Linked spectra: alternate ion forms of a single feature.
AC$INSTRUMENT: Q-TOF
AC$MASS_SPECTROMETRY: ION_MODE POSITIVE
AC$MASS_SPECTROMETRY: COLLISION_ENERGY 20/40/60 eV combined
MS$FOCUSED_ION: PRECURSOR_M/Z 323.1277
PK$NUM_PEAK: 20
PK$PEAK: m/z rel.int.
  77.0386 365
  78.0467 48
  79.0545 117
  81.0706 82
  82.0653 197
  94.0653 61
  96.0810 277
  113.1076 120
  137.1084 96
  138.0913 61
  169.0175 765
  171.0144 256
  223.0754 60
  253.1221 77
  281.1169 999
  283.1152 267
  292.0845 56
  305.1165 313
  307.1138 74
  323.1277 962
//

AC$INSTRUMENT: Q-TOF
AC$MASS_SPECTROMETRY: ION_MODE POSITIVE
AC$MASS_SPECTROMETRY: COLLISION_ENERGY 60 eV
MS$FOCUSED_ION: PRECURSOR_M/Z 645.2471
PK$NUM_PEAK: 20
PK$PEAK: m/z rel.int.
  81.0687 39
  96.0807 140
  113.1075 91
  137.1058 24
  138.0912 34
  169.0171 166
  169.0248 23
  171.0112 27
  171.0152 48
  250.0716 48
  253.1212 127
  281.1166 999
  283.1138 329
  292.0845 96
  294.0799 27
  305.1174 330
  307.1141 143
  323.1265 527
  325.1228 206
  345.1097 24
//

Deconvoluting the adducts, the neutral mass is 322.1204 from 323.1277 as [M+H]+; 322.1199 from 645.2471 as [2M+H]+.
State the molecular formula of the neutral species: C15H19ClN4O2
Key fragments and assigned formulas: from the [2M+H]+ precursor, 292.0845 C14H15ClN3O2+; 281.1166 C13H18ClN4O+; 253.1212 C12H18ClN4+; 169.0171 C7H6ClN2O+; 96.0807 C6H10N+
Deduced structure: CN1CC2CCC(CC1=O)N2C(=O)c1[nH]nc(C2CC2)c1Cl
